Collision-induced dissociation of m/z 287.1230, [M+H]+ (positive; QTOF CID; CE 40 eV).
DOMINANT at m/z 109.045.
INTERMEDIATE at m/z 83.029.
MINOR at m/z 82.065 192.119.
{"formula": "C13H19FN2O2S", "smiles": "CS(=O)(=O)NC1CCN(Cc2ccccc2F)CC1", "name": "N-{1-[(2-fluorophenyl)methyl]piperidin-4-yl}methanesulfonamide"}
